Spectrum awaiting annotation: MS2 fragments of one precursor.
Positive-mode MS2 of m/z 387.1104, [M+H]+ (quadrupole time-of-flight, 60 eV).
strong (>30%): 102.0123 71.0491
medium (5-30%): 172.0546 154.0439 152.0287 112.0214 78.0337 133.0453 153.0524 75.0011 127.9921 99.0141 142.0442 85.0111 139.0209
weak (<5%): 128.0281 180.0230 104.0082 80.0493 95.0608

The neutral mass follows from [M+H]+ as 387.1104 - 1.0073 = 386.1031 Da.
Of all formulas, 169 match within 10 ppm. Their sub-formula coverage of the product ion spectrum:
C9H17F3N10S2 0.0 ppm, 100%
C11H15FN10O3S -0.5 ppm, 100%
C13H18F4N4O3S -1.2 ppm, 100%
C16H17F3N4O2S +1.8 ppm, 100%
NOTE: C16H17F3N4O2S and C9H17F3N10S2 tie on coverage -> reporting C16H17F3N4O2S (+1.8 ppm, RDBE 9)
Subformula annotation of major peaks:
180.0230 C7H6N3OS+, loss of C9H12F3NO
154.0439 C6H8N3S+, loss of C10H10F3NO2
133.0453 C9H6F+, loss of C7H12F2N4O2S
128.0281 C4H6N3S+, loss of C12H12F3NO2
102.0123 C2H4N3S+, loss of C14H14F3NO2
71.0491 C4H7O+, loss of C12H11F3N4OS
Cleaved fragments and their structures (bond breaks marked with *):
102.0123 *Nc1nnc(*)s1
71.0491 *C1CCCO1
Answer: C16H17F3N4O2S, O=C(NCCc1ccc(C(F)(F)F)cc1)Nc1nnc(C2CCCO2)s1
